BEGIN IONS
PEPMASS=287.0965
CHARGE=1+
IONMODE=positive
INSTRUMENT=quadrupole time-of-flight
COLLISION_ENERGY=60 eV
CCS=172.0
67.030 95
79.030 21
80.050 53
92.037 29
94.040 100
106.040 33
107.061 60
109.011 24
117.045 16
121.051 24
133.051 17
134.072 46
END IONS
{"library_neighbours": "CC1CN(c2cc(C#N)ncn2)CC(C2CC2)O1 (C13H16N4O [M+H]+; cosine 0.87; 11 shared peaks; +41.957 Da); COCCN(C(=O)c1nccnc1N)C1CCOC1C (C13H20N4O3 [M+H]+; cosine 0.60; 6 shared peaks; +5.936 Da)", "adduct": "[M+H]+", "candidate_formulas": "C14H14N4OS (+1.4 ppm), C12H16FN2O3P (+3.4 ppm), C13H18O5S (+6.0 ppm), C8H19ClN4O3S (+9.0 ppm), C14H11FN4O2 (+9.2 ppm); 39 CHNOPSFCl formulas within 10 ppm", "formula": "C14H14N4OS", "smiles": "CC1CN(c2cc(C#N)ncn2)CC(c2ccsc2)O1"}
